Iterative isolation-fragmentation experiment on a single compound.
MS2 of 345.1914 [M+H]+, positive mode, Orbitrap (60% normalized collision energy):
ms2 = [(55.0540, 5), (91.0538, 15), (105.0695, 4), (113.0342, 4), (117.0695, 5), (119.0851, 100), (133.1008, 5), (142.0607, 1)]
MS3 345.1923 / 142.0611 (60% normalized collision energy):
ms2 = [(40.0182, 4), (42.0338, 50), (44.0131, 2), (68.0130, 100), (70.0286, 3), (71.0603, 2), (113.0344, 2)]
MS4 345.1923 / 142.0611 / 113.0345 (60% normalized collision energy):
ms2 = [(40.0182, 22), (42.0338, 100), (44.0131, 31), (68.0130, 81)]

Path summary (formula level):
C18H25N4O3+, minus C13H17NO gives C5H8N3O2+, minus CH3N gives C4H5N2O2+
formula	C18H24N4O3
smiles	CCc1ccc(C(NC(=O)N2CC3(C2)NC(=O)NC3=O)C(C)C)cc1
